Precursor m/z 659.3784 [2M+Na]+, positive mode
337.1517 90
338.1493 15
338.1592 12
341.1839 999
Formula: C18H26N2O3
Fragments: 341.1839 C18H26N2NaO3+
Instrument: Bruker timsTOF Pro 2
Collision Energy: 40 eV
Ccs: 250.2
